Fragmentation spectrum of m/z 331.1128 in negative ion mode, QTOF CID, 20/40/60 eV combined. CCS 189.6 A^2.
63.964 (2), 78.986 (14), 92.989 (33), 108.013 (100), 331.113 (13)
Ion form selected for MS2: [M-H]-
Which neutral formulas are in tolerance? C10H26ClN4O2PS (-0.6 ppm), C17H20N2O3S (+1.8 ppm), C11H21N6O2PS (+5.0 ppm), C16H23Cl2FN2 (-6.5 ppm); 74 CHNOPSFCl formulas within 10 ppm
What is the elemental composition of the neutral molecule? C17H20N2O3S
Assign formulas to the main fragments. 108.013 C2H6NO2S-, 92.989 CH3NO2S-, 78.986 CH3O2S-
Substructures: amide; sulfonamide; benzene ring
Top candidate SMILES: CNS(=O)(=O)CC(=O)NCc1ccc(-c2cccc(C)c2)cc1
